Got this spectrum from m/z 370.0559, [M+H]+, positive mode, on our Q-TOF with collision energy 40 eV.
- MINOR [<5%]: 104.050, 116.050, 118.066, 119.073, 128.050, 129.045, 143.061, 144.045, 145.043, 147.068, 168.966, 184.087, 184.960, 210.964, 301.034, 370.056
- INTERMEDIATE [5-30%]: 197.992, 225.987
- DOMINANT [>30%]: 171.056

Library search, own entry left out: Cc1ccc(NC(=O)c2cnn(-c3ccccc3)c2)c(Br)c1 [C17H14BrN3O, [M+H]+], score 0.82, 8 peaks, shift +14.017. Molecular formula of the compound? C18H16BrN3O. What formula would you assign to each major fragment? 225.987 C9H9BrNO+; 197.992 C8H9BrN+; 171.056 C10H7N2O+; 144.045 C9H6NO+; 119.073 C8H9N+. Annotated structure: Cc1cc(Br)ccc1N(C)C(=O)c1cnn(-c2ccccc2)c1.
